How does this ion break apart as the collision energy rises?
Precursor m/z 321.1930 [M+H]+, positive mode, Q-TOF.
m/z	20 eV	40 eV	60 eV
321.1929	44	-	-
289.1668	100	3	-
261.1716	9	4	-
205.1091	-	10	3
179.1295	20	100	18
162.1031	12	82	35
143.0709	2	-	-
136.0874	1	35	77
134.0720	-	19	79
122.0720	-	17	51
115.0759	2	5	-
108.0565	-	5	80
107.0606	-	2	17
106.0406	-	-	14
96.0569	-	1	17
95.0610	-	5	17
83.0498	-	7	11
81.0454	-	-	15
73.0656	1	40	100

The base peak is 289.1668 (C15H21N4O2+) when the collision energy is low and 73.0656 (C4H9O+) when it is high.
- Annotate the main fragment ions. 289.1668 C15H21N4O2+; 179.1295 C9H15N4+; 162.1031 C9H12N3+; 136.0874 C7H10N3+; 134.0720 C7H8N3+; 122.0720 C6H8N3+; 108.0565 C5H6N3+; 107.0606 C6H7N2+
- What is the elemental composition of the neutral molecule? C16H24N4O3
- What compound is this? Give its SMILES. COC(=O)CC(C)(C)C(=O)N1CCCN(c2cccnn2)CC1
